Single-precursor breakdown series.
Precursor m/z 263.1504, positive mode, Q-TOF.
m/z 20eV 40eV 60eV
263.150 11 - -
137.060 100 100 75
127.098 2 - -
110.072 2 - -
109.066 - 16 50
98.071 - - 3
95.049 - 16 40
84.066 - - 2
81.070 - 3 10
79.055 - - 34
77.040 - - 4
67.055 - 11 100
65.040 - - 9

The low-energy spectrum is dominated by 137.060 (C8H9O2+), the high-energy spectrum by 67.055 (C5H7+).
{"adduct": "[M+H]+", "fragments": "137.060 C8H9O2+; 109.066 C7H9O+; 95.049 C6H7O+; 81.070 C6H9+; 79.055 C6H7+; 67.055 C5H7+", "formula": "C13H18N4O2", "name": "N-[(4-ethyl-4H-1,2,4-triazol-3-yl)methyl]-2,4,5-trimethylfuran-3-carboxamide", "smiles": "CCn1cnnc1CNC(=O)c1c(C)oc(C)c1C"}
